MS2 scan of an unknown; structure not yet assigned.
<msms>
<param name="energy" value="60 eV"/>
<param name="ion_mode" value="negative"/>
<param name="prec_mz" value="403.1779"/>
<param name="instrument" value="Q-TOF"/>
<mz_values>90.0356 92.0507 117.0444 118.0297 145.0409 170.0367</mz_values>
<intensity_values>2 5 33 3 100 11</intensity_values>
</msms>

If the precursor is [M-H]-, then M = 403.1779 + 1.0073 = 404.1852 Da.
Considering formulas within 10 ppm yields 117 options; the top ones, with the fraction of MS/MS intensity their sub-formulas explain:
C23H24N4O3 +0.8 ppm, 100%
C16H24N10OS -0.9 ppm, 100%
C13H22F2N10O3 +1.8 ppm, 100%
C20H25FN4O4 -2.0 ppm, 100%
C18H25ClN8O +2.9 ppm, 100%
Rather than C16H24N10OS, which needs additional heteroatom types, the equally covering C23H24N4O3 is selected (+0.8 ppm, RDBE 14).
Fragment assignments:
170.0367 C9H4N3O-, loss of C14H19NO2
145.0409 C8H5N2O-, loss of C15H18N2O2
117.0444 C7H5N2-, loss of C16H18N2O3
92.0507 C6H6N-, loss of C17H17N3O3
Cleaved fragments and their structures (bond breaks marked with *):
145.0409 *c1n[nH]c2ccccc2c1=O
92.0507 *Nc1ccccc1*
Output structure CC1CC(C)CN(C(=O)c2ccccc2NC(=O)c2n[nH]c3ccccc3c2=O)C1, formula C23H24N4O3.
